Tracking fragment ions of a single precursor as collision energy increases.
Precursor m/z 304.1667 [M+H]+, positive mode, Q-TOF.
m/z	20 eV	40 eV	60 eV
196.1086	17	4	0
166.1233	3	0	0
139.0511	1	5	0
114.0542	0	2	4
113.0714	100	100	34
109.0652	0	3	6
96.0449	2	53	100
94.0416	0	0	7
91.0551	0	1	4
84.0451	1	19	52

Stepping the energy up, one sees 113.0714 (C5H9N2O+) lose its lead to 96.0449 (C5H6NO+).
Determine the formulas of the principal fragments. 196.1086 C9H14N3O2+, 113.0714 C5H9N2O+, 96.0449 C5H6NO+, 84.0451 C4H6NO+. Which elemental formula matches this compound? C16H21N3O3. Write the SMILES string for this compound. Cc1cc(CNC(=O)NCC(C)Oc2ccccc2C)no1. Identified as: 3-[(5-methyl-1,2-oxazol-3-yl)methyl]-1-[2-(2-methylphenoxy)propyl]urea.
